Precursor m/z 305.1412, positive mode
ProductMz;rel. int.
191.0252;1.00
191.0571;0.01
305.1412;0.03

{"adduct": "[M+H]+", "candidate_formulas": "C17H21ClN2O (-1.0 ppm), C11H22F2O7 (+1.9 ppm), C9H23Cl2FN6 (-2.0 ppm), C12H21ClF4N2 (+3.2 ppm), C13H22FN2O3P (-4.2 ppm); 16 CHNOPSFCl formulas within 5 ppm", "formula": "C17H21ClN2O", "smiles": "Clc1cccc(-c2ccc(CNCC3CCNCC3)o2)c1", "instrument": "Orbitrap ID-X", "collision_energy": "NCE 15%"}
